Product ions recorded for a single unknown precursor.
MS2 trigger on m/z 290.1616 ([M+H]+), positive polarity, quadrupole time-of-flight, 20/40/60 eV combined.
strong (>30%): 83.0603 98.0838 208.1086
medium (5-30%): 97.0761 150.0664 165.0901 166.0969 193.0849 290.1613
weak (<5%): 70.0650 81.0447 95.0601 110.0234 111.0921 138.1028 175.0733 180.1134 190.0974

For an [M+H]+ ion, the uncharged species has mass 290.1616 - 1.0073 = 289.1543 Da.
formula_candidates=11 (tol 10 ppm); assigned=C14H19N5O2; error=+1.6 ppm; rdbe=8
Breaking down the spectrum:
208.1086 C10H14N3O2+, loss of C4H6N2
193.0849 C9H11N3O2+, loss of C5H9N2
98.0838 C5H10N2+, loss of C9H10N3O2
97.0761 C5H9N2+, loss of C9H11N3O2
83.0603 C4H7N2+, loss of C10H13N3O2
Assign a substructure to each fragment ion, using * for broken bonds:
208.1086 *C1CN(C(=O)c2cc(C)on2)CCN1C
98.0838 *C1CN(*)CCN1C
97.0761 *C1CN(*)CCN1C
83.0603 *c1nccn1C
The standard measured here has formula C14H19N5O2 and structure Cc1cc(C(=O)N2CCN(C)C(c3nccn3C)C2)no1.
